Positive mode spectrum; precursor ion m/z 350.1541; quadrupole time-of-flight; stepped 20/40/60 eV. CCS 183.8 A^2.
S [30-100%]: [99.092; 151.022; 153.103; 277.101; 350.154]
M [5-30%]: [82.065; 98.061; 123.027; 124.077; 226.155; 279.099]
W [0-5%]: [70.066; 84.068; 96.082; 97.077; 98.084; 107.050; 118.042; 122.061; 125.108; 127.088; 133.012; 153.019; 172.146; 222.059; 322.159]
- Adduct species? [M+H]+
- What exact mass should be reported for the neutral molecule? 349.1460
- Molecular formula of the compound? C17H23N3O3S
- Which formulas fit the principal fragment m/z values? 277.101 C14H17N2O2S+; 153.103 C8H13N2O+; 151.022 C8H7OS+; 99.092 C5H11N2+; 98.061 C5H8NO+
- Compound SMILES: O1c2ccccc2SCC1C(=O)N1CCN(CC(=O)N(C)C)CC1
